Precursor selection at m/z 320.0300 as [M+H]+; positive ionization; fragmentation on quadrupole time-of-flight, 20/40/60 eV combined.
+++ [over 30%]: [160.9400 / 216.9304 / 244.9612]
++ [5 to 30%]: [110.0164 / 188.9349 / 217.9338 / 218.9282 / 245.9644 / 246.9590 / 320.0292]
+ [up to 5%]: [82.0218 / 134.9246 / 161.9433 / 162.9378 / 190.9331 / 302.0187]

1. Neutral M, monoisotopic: 319.0219
2. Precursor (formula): C12H16BrFNO3+
3. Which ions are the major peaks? 244.9612 C9H7BrFO2+; 216.9304 C7H3BrFO2+; 188.9349 C6H3BrFO+; 160.9400 C5H3BrF+
4. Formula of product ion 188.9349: C6H3BrFO+
5. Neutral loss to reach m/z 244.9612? C3H9NO
6. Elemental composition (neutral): C12H15BrFNO3
7. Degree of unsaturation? 5
8. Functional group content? amide; alcohol; benzene ring; aryl fluoride; aryl bromide
9. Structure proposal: CCOc1ccc(Br)c(C(=O)NC(C)CO)c1F
